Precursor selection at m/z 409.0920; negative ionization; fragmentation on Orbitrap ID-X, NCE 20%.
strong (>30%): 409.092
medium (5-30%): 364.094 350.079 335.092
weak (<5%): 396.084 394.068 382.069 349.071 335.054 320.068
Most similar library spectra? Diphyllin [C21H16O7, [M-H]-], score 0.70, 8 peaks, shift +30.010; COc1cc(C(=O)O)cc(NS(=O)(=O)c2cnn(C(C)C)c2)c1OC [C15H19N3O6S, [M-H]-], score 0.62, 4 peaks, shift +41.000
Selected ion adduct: [M-H]-
Which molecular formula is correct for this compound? C22H18O8
Ontology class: Lignans, neolignans and related compounds / Arylnaphthalene lignans
NP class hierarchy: Shikimates and Phenylpropanoids / Lignans / Arylnaphthalene and aryltetralin lignans
Translate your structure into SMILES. COc1cc(-c2c3c(c(O)c4cc5c(cc24)OCO5)COC3=O)cc(OC)c1OC
Which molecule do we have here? Dehydropodophyllotoxin
Reported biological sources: Hernandia ovigera, Hernandia guianensis, among others
